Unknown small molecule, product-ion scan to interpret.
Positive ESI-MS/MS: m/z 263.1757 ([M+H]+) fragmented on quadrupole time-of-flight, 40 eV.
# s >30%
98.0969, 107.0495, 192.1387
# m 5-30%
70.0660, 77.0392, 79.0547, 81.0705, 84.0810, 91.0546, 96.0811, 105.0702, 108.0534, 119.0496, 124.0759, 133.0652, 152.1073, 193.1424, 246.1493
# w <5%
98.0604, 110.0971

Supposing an [M+H]+ ion, M works out to 263.1757 - 1.0073 = 262.1684 Da.
Only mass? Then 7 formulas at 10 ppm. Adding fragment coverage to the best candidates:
C15H22N2O2 +1.1 ppm, 93%
C8H22N8S -1.5 ppm, 29%
C12H23FN2O3 -3.2 ppm, 27%
C10H23ClN6 +4.4 ppm, 33%
C8H19FN8O +7.0 ppm, 51%
The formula C15H22N2O2 best accounts for the observed fragments, at +1.1 ppm and RDBE 6.
What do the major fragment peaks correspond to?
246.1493 C15H20NO2+, loss of ammonia (H3N)
192.1387 C12H18NO+, loss of C3H5NO
133.0652 C9H9O+, loss of C6H14N2O
107.0495 C7H7O+, loss of C8H16N2O
98.0969 C6H12N+, loss of C9H11NO2
96.0811 C6H10N+, loss of C9H13NO2
81.0705 C6H9+, loss of C9H14N2O2
79.0547 C6H7+, loss of C9H16N2O2
77.0392 C6H5+, loss of C9H18N2O2; phenyl
The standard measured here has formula C15H22N2O2 and structure NCCC(=O)N1CCCC(COc2ccccc2)C1.
